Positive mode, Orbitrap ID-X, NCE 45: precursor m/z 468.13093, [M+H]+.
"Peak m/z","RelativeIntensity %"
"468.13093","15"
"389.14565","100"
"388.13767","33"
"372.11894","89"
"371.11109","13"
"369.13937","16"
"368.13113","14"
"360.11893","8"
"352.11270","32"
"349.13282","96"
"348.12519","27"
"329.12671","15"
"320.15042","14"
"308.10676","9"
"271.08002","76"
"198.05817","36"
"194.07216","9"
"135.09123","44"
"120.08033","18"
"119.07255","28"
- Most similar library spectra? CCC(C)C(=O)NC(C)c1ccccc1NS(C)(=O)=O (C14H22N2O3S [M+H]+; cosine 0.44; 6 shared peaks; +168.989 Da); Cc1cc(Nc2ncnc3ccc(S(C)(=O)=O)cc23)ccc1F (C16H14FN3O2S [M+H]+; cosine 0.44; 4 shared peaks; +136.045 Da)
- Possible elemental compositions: C20H20F3N5O3S (-0.5 ppm), C12H22ClF4N9O2S (-1.1 ppm), C25H17N5O5 (+1.5 ppm), C27H24Cl2FNO (+3.8 ppm); 159 CHNOPSFCl formulas within 5 ppm
- Predicted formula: C20H20F3N5O3S
- Assign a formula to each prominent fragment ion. 389.14565 C19H18F3N5O+, 388.13767 C19H17F3N5O+, 271.08002 C11H10F3N4O+, 198.05817 C9H12NO2S+, 135.09123 C8H11N2+
- Tentative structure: c1cc(O)ccc1Nc1ncc(C(F)(F)F)c(NCc2cccc(N(C)S(C)(=O)=O)c2)n1
